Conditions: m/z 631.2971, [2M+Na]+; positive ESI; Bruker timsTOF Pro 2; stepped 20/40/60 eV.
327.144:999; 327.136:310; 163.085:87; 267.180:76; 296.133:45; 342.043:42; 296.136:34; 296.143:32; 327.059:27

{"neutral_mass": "304.1535", "formula": "C15H20N4O3", "fragments": "327.144 C15H20N4NaO3+, 163.085 C7H12N2NaO+", "rdbe": "8", "smiles": "CCC(OC1CCCCC1)c1nc(-c2cc(O)ncn2)no1"}
